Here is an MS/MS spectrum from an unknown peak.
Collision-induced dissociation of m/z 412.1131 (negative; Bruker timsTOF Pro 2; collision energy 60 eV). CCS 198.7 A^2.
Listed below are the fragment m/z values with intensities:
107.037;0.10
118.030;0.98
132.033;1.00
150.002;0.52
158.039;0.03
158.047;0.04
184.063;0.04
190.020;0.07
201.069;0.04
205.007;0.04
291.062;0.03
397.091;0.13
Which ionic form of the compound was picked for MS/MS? [M-H]-. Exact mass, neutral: 413.1209. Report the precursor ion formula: C21H19FN3O3S-. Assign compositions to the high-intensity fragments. 397.091 C20H16FN3O3S-; 291.062 C14H12FN2O2S-; 190.020 C9H6N2OS-; 158.039 C5H8N3OS-; 150.002 C7H4NOS-; 107.037 C6H5NO-. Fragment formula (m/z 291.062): C14H12FN2O2S-. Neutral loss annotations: CH3 (a methyl radical) to 397.091. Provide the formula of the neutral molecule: C21H20FN3O3S. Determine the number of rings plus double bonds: 13. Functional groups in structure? amide; methoxy; aniline nitrogen; benzene ring; morpholine; thiazole; aryl fluoride. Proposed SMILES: COc1ccc(Nc2nc(C(=O)N3CCOC(c4ccccc4F)C3)cs2)cc1.
